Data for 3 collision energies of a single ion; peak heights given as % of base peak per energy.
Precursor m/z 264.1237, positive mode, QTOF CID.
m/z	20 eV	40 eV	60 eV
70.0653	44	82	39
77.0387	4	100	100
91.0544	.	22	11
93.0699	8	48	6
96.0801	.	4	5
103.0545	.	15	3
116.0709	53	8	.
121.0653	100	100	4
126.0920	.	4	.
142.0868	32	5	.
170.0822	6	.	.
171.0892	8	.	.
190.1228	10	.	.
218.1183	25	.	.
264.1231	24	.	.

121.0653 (C8H9O+) dominates at low energy and 77.0387 (C6H5+) at high energy.
- By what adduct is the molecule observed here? [M+H]+
- Formula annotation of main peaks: 218.1183 C13H16NO2+; 190.1228 C12H16NO+; 142.0868 C7H12NO2+; 121.0653 C8H9O+; 116.0709 C5H10NO2+; 103.0545 C8H7+; 93.0699 C7H9+; 91.0544 C7H7+
- Which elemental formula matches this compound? C14H17NO4
- Annotated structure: C1(C(=O)O)CCCN1C(=O)C(C)Oc1ccccc1
- Which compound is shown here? (2R)-1-(2-phenoxypropanoyl)pyrrolidine-2-carboxylic acid
